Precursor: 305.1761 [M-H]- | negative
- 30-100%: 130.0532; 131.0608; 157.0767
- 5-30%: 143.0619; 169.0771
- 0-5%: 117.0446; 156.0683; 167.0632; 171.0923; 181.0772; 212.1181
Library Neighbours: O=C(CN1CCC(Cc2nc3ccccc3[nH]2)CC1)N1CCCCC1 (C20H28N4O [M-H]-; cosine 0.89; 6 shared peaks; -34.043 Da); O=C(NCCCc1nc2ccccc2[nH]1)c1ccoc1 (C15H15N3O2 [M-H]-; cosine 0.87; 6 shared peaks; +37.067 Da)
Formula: C19H22N4
Rdbe: 11
Smiles: c1ccc2[nH]c(CC3CCN(Cc4ccncc4)CC3)nc2c1
Instrument: Bruker timsTOF Pro 2
Collision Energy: 60 eV
Ccs: 185.0
